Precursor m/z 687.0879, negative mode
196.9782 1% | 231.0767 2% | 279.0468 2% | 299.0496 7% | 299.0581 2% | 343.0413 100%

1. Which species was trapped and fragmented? [2M-H]-
2. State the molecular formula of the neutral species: C13H13FN2O6S
3. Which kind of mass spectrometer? Bruker timsTOF Pro 2
4. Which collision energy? stepped 20/40/60 eV
5. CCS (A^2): 226.7
